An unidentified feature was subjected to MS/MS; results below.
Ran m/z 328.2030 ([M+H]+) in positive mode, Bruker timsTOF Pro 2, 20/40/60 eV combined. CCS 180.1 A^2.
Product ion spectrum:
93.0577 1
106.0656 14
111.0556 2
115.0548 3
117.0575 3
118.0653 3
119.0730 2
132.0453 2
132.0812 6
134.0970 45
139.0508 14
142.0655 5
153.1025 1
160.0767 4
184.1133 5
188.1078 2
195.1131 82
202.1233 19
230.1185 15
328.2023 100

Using [M+H]+, the arithmetic 328.2030 - 1.0073 gives 327.1957 Da for M.
The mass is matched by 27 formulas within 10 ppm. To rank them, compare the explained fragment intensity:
C19H25N3O2 +3.2 ppm, 100%
C14H26ClN7 +5.8 ppm, 87%
C12H22FN9O +7.9 ppm, 85%
C16H26FN3O3 -0.3 ppm, 76%
C16H29N3O2S -7.1 ppm, 76%
Of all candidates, C19H25N3O2 explains the product ions best (+3.2 ppm, RDBE 9).
So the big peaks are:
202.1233 C13H16NO+, loss of C6H10N2O
195.1131 C10H15N2O2+, loss of C9H11N
184.1133 C13H14N+, loss of C6H12N2O2
139.0508 C6H7N2O2+, loss of C13H19N
134.0970 C9H12N+, loss of C10H14N2O2
132.0812 C9H10N+, loss of C10H16N2O2
106.0656 C7H8N+, loss of C12H18N2O2
Product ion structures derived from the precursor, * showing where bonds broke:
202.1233 *CCCC(=O)N1c2ccccc2CC1C
195.1131 *C(=O)CCCc1nc(C(C)(C)C)no1
139.0508 *C(=O)CCCc1nc(*)no1
134.0970 *N1c2ccccc2CC1C
Identified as CC1Cc2ccccc2N1C(=O)CCCc1nc(C(C)(C)C)no1 (molecular formula C19H25N3O2).
